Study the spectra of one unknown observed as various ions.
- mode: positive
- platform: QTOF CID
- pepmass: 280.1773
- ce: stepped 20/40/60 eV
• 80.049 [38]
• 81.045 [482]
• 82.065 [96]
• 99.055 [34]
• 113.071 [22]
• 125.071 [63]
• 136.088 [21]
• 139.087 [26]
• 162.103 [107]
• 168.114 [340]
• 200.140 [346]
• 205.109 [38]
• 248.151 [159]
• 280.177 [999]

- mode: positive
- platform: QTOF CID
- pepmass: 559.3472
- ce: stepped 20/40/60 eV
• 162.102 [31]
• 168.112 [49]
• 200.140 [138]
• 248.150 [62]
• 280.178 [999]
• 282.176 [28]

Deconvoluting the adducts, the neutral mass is 279.1700 from 280.1773 as [M+H]+; 279.1700 from 559.3472 as [2M+H]+.
1. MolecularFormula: C13H21N5O2
2. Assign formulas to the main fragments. from the [2M+H]+ precursor, 280.178 C13H22N5O2+, 248.150 C12H18N5O+, 200.140 C9H18N3O2+, 168.112 C8H14N3O+, 162.102 C9H12N3+
3. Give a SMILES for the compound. COCCN1C(=O)NC2CN(Cc3cc[nH]n3)CCC21
4. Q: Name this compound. rac-(3aR,7aS)-1-(2-methoxyethyl)-5-[(1H-pyrazol-3-yl)methyl]-octahydro-1H-imidazo[4,5-c]pyridin-2-one
